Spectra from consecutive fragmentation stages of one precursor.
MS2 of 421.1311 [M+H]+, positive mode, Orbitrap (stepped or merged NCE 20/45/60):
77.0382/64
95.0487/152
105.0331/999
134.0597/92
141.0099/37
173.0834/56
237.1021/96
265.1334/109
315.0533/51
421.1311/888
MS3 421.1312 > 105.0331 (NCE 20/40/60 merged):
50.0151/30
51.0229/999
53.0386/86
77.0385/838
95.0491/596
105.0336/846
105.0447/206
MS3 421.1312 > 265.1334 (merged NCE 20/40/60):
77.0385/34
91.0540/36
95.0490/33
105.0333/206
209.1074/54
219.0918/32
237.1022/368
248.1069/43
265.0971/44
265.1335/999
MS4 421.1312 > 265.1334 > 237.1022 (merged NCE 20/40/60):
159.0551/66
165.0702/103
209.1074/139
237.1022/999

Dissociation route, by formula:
C24H22ClN2O3+ -(C17H17ClN2O2)-> C7H5O+
C24H22ClN2O3+ -(C7H5ClO2)-> C17H17N2O+ -(C2H4)-> C15H13N2O+
{"formula": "C24H21ClN2O3", "smiles": "O=C(COc1ccc(Cl)cc1)Nc1ccc2c(c1)N(C(=O)c1ccccc1)CCC2"}
